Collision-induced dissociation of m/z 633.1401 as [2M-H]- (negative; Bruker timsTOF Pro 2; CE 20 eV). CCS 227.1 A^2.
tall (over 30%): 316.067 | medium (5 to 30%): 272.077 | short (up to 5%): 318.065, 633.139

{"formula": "C13H16FNO5S"}
